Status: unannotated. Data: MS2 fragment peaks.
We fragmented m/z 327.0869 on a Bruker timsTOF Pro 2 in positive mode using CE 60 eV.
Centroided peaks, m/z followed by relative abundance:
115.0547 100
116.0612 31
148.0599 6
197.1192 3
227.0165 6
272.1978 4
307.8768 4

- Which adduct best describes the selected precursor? [M+Na]+
- Based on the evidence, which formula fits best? C16H17ClN2O2
- Translate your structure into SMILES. CC(C)c1cc(C(=O)NC2CCc3cc(Cl)ccc32)no1
- Name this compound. N-(5-chloro-2,3-dihydro-1H-inden-1-yl)-5-(propan-2-yl)-1,2-oxazole-3-carboxamide
